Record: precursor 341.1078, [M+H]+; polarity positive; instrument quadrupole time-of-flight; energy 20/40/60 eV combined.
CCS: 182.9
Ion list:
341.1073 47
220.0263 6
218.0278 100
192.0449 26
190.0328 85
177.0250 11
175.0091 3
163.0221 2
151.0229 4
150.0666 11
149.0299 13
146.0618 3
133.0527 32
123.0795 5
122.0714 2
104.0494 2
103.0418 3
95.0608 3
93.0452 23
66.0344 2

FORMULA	C17H16N4O2S
SMILES	COc1ccc(-c2ncc(C(=O)N(C)Cc3cnccn3)s2)cc1
